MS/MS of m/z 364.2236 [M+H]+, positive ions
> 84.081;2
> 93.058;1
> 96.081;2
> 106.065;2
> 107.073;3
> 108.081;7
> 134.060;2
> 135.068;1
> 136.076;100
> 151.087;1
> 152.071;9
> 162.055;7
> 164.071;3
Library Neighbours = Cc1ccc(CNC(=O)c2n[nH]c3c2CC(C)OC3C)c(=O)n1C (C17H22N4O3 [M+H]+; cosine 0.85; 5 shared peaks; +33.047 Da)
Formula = C19H29N3O4
Fragments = 164.071 C9H10NO2+; 162.055 C9H8NO2+; 136.076 C8H10NO+; 108.081 C7H10N+; 107.073 C7H9N+
Groups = amide, alcohol, pyrrolidine
Smiles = n1(C)cc(C)c(C(=O)N2CCC(C)(O)C2)c1CC(=O)N1CCC(C)(O)C1
Instrument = Bruker timsTOF Pro 2
Collision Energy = 60 eV
Ccs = 191.9
